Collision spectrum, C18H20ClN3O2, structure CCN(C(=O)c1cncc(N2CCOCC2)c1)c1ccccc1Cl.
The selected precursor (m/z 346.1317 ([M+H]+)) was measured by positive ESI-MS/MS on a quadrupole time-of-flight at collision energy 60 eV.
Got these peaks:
126.011,100 [C6H5ClN+]
164.095,87
86.061,67 [C4H8NO+]
107.063,60
163.087,60 [C9H11N2O+]
80.050,55 [C5H6N+]
133.077,50 [C8H9N2+]
282.123,40
CCS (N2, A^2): 180.2
